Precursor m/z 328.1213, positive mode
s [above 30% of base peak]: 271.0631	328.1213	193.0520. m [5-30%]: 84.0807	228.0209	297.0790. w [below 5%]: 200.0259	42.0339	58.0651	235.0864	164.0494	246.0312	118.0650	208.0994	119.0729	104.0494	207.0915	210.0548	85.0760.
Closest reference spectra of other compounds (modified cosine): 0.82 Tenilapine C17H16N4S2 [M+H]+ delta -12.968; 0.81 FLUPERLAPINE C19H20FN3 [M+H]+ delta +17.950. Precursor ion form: [M+H]+. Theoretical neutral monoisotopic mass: 327.1138. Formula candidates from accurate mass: C18H18ClN3O (+0.6 ppm), C8H16ClF2N9O (+1.8 ppm), C10H16F3N5O4 (-4.3 ppm); 23 CHNOPSFCl formulas within 5 ppm. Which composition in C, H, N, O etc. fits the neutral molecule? C18H18ClN3O. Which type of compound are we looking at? Organoheterocyclic compounds > Benzoxazepines > Dibenzoxazepines. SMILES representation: CN1CCN(C2=Nc3ccccc3Oc3ccc(Cl)cc32)CC1. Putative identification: loxapine. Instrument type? Orbitrap ID-X. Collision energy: NCE 20/30/60 merged.
